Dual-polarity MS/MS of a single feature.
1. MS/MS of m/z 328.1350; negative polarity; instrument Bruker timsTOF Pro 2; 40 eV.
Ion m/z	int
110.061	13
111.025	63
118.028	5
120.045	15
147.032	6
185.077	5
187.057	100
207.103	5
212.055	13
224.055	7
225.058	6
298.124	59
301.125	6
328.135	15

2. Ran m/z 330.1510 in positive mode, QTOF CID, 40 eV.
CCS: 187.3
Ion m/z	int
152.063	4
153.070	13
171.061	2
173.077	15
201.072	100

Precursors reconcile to 329.1423 from 328.1350 as [M-H]-, 329.1437 from 330.1510 as [M+H]+.
1. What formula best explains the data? C19H20FNO3
2. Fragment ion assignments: from the [M+H]+ precursor, 201.072 C13H10FO+, 173.077 C12H10F+, 153.070 C12H9+
3. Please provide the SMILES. C1CC(C(=O)NCc2ccc(Oc3ccc(F)cc3)cc2)CCO1
